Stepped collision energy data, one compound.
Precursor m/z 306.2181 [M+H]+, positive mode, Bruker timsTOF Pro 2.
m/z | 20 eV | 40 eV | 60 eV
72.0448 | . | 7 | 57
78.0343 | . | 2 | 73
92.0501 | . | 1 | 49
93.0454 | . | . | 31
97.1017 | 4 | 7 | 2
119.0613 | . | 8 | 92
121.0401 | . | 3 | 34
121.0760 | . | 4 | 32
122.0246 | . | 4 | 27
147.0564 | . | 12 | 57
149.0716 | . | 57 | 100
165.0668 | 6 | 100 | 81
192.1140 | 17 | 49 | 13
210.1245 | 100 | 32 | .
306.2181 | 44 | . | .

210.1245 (C10H16N3O2+) dominates at low energy and 149.0716 (C8H9N2O+) at high energy.
1. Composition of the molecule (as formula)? C17H27N3O2
2. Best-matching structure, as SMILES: CC1CCCCC1OCCNc1ccc(C(=O)N(C)C)cn1
